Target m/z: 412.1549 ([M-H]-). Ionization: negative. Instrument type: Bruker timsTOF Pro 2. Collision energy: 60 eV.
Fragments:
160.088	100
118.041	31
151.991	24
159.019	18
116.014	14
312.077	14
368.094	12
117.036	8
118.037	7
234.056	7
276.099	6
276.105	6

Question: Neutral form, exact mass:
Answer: 413.1619
Question: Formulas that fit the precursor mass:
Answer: C21H24ClN5O2 (+0.8 ppm), C16H29F2N3O3S2 (+0.8 ppm), C24H22F3NO2 (+4.6 ppm), C11H27F4N7OS2 (-8.0 ppm); 125 CHNOPSFCl formulas within 10 ppm
Question: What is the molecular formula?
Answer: C21H24ClN5O2
Question: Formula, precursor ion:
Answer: C21H23ClN5O2-
Question: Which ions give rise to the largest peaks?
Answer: 160.088 C9H10N3-; 151.991 C7H3ClNO-; 118.041 C6H4N3-
Question: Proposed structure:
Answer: CC(C)CNC(=O)c1ccc(NC(=O)c2cnc3c(cnn3C(C)C)c2)cc1Cl
